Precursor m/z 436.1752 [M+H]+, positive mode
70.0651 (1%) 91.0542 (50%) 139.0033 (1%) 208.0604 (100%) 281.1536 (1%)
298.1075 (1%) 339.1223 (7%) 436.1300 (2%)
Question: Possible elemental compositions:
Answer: C16H35FNO5PS2 (+0.2 ppm), C25H25NO6 (-0.6 ppm), C21H21F4N5O (-0.7 ppm), C10H23F6N7O5 (+3.3 ppm), C12H31Cl2N9O2S (-4.4 ppm); 84 CHNOPSFCl formulas within 5 ppm
Question: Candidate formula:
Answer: C25H25NO6
Question: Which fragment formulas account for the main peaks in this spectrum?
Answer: 208.0604 C10H10NO4+, 91.0542 C7H7+
Question: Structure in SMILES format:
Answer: COc1ccc(C2CCCN2C(=O)c2cc(=O)c(OCc3ccccc3)co2)c(OC)c1
Question: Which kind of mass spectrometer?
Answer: Orbitrap ID-X
Question: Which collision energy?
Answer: NCE 20
